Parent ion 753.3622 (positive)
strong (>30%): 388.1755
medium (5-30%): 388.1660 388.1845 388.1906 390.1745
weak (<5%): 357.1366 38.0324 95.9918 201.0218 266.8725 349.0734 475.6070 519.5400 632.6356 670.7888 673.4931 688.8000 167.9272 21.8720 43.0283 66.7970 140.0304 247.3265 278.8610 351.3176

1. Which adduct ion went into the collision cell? [2M+Na]+
2. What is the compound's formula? C19H28ClN3O2
3. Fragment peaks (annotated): 388.1755 C19H28ClN3NaO2+
4. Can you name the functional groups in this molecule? amide, tertiary amine, benzene ring, piperidine, aryl chloride
5. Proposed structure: CC(=O)NC(C(=O)NC1CCN(Cc2ccc(Cl)cc2)CC1)C(C)C
6. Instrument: Bruker timsTOF Pro 2
7. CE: 40 eV
8. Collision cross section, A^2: 278.8
